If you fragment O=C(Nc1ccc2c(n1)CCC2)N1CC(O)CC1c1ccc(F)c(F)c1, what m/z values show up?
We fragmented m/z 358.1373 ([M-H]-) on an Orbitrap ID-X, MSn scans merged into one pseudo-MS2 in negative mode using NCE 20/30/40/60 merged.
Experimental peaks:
BEGIN PEAKS
41.9981 (24) <CNO->
66.0345 (12) <C4H4N->
84.0085 (7) <C3H2NO2->
84.0451 (15) <C4H6NO->
113.0205 (10) <C6H3F2->
131.0616 (14) <C8H7N2->
133.0770 (100) <C8H9N2->
154.0471 (7) <C8H6F2N->
159.0560 (7) <C9H7N2O->
196.0575 (7) <C10H8F2NO->
198.0729 (20)
358.1369 (41) <C19H18F2N3O2->
END PEAKS
